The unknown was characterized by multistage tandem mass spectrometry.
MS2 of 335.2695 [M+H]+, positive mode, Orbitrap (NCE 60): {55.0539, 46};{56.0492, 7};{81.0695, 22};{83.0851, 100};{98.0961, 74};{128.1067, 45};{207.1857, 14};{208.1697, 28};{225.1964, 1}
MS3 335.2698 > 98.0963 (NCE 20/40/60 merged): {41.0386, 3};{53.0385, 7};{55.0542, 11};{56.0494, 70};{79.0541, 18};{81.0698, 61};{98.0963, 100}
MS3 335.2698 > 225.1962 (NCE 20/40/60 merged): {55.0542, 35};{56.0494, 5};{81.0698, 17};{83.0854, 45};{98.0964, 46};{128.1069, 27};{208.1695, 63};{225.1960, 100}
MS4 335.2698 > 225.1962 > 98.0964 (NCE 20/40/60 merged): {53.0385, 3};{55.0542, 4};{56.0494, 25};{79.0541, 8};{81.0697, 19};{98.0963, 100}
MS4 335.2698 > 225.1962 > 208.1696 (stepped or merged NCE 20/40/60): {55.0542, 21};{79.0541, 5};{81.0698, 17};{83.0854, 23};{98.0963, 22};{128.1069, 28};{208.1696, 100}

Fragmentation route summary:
C20H35N2O2+ -(C14H23NO2)-> C6H12N+
C20H35N2O2+ -(C7H10O)-> C13H25N2O+ -(C7H13NO)-> C6H12N+
C20H35N2O2+ -(C7H10O)-> C13H25N2O+ -(H3N)-> C13H22NO+
{"formula": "C20H34N2O2", "smiles": "O=C(NC1CCCCC1NC(=O)C1CCCCC1)C1CCCCC1"}
